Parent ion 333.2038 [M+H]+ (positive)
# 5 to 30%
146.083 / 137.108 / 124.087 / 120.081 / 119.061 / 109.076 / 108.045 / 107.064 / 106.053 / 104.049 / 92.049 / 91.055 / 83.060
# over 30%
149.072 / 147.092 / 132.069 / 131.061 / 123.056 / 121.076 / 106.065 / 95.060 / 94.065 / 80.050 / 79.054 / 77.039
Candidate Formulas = C16H24N6O2 (+1.4 ppm), C17H33O2PS (+7.9 ppm), C16H26F6 (+8.0 ppm); 26 CHNOPSFCl formulas within 10 ppm
Formula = C16H24N6O2
Name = N-[1-(5-ethyl-1H-1,2,4-triazol-3-yl)ethyl]-1-methyl-3-(oxan-4-yl)-1H-pyrazole-4-carboxamide
Smiles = CCc1nc(C(C)NC(=O)c2cn(C)nc2C2CCOCC2)n[nH]1
Instrument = Bruker timsTOF Pro 2
Collision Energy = 60 eV
Ccs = 184.0
